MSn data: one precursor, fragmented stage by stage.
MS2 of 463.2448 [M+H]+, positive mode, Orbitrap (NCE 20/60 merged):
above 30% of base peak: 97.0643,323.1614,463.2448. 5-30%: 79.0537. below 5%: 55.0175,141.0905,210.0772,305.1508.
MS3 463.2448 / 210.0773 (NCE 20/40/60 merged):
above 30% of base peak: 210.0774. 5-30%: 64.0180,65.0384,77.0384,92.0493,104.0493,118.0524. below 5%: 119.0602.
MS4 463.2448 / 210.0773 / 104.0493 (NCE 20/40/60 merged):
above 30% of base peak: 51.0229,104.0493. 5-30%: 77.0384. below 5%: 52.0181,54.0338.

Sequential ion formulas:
C25H31N6O3+, minus C14H23NO3 gives C11H8N5+
1. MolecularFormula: C25H30N6O3
2. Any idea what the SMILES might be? Nc1ccc(-c2nc(N3CC4CCC(C3)O4)c3cnn(C4CCC5(CC4)OCCO5)c3n2)cc1
